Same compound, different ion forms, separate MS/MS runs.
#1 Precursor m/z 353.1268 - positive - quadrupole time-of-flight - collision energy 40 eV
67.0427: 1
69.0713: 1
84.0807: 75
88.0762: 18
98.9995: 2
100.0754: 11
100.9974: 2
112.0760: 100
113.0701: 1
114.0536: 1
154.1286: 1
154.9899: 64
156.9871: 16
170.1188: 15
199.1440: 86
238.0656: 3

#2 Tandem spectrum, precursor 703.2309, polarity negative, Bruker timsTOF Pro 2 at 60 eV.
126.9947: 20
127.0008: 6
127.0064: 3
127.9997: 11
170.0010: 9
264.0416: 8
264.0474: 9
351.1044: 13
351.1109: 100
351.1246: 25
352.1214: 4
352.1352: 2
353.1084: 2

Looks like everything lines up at 352.1195 from 353.1268 as [M+H]+; 352.1191 from 703.2309 as [2M-H]- neutral.
- Anyone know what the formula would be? C17H21ClN2O4
- Formula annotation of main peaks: from the [M+H]+ precursor, 199.1440 C10H19N2O2+, 154.9899 C7H4ClO2+, 112.0760 C6H10NO+, 88.0762 C4H10NO+, 84.0807 C5H10N+
- Resolved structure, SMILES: C1(C(=O)N2CCOCC2)CCCN(C(=O)c2c(O)cccc2Cl)C1
